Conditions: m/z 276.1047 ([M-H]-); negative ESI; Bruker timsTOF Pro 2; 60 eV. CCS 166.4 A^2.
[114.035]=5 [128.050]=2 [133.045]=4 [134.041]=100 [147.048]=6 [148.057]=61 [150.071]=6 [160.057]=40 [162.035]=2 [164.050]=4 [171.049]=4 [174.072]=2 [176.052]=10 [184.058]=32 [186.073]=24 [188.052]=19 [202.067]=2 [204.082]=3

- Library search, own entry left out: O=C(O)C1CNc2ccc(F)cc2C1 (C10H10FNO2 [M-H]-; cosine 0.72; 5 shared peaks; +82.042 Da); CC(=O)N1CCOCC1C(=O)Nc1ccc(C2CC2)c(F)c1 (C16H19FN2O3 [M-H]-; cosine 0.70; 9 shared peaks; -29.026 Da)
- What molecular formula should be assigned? C15H16FNO3
- Identify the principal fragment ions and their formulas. 186.073 C12H9FN-; 184.058 C12H7FN-; 160.057 C10H7FN-; 148.057 C9H7FN-; 134.041 C8H5FN-
- Structural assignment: O=C(O)C1Cc2cc(F)ccc2N(C(=O)C2CCC2)C1
